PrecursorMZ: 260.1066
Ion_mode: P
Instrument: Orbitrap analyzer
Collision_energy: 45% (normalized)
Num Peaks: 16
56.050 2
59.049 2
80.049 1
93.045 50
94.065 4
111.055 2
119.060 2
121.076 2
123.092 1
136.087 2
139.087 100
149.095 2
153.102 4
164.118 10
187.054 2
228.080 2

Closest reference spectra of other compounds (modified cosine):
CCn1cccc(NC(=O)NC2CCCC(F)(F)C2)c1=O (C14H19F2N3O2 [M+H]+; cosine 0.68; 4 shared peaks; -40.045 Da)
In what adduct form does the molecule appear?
[M+H]+
State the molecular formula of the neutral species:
C10H17N3O3S
Which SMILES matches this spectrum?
CCNS(=O)(=O)c1cc(NCCOC)ccn1
